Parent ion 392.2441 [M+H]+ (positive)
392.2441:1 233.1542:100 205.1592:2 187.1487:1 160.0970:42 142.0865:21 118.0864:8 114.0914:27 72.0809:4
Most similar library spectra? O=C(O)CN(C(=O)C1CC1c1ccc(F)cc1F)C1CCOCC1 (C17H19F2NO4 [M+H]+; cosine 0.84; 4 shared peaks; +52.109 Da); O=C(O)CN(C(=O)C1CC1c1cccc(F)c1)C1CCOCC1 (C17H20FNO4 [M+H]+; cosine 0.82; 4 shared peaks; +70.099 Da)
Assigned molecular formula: C22H33NO5
MS2 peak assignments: 233.1542 C15H21O2+, 160.0970 C7H14NO3+, 142.0865 C7H12NO2+, 118.0864 C5H12NO2+, 114.0914 C6H12NO+
Identify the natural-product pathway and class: Terpenoids > Sesquiterpenoids > Drimane sesquiterpenoids
2D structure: CC(=O)NC(C(=O)OC1CCC(C)(C)C2CC=C3C(=O)OCC3C12C)C(C)C
Compound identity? Berkedrimane A
MS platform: Orbitrap ID-X
Which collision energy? NCE 20
